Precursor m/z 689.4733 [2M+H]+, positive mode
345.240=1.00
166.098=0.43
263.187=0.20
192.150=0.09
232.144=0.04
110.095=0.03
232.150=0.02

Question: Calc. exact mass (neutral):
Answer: 344.2325
Question: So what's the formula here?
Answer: C18H28N6O
Question: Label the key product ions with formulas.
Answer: 345.240 C18H29N6O+; 263.187 C14H23N4O+; 232.144 C13H18N3O+; 192.150 C11H18N3+; 166.098 C8H12N3O+
Question: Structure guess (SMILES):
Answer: CCOc1cncc(N(C)CC2CCCN(C)C2c2cncn2C)n1
Question: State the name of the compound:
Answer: 6-ethoxy-N-methyl-N-{[(2R,3S)-1-methyl-2-(1-methyl-1H-imidazol-5-yl)piperidin-3-yl]methyl}pyrazin-2-amine
Question: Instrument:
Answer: Bruker timsTOF Pro 2
Question: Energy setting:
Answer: 40 eV
Question: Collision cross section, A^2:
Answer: 263.1
